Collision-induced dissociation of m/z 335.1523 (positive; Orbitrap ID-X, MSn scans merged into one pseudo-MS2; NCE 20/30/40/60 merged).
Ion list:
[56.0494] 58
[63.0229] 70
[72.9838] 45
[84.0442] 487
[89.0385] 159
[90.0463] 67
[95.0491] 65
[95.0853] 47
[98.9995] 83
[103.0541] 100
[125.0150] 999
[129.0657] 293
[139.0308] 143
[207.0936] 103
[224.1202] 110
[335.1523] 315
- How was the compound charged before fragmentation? [M+H]+
- Possible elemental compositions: C9H25ClFN6O2P (+0.3 ppm), C18H23ClN2O2 (+0.7 ppm), C16H27FO2S2 (+4.1 ppm), C8H24ClFN8OS (-4.8 ppm); 27 CHNOPSFCl formulas within 5 ppm
- Provide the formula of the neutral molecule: C18H23ClN2O2
- Which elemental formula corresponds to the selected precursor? C18H24ClN2O2+
- Peak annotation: 139.0308 C8H8Cl+, 129.0657 C5H9N2O2+, 125.0150 C7H6Cl+, 89.0385 C7H5+, 84.0442 C4H6NO+
- Informative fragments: 125.0150 = chlorobenzyl
- Connectivity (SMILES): O=C1CCC(C(=O)NCC2(c3ccc(Cl)cc3)CCCCC2)N1
